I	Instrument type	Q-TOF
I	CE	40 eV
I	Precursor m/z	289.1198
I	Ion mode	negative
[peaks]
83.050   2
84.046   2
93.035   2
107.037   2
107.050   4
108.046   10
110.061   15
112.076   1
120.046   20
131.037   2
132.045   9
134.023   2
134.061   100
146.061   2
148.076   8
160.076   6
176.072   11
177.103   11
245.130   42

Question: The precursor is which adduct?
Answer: [M-H]-
Question: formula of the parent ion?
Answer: C15H17N2O4-
Question: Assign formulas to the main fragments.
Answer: 245.130 C14H17N2O2-, 134.061 C8H8NO-, 120.046 C7H6NO-
Question: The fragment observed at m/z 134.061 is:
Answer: C8H8NO-
Question: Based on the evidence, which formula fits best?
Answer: C15H18N2O4
Question: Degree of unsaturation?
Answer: 8
Question: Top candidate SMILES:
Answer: O=C(O)C1(C(=O)N2CCN(c3cccc(O)c3)CC2)CC1
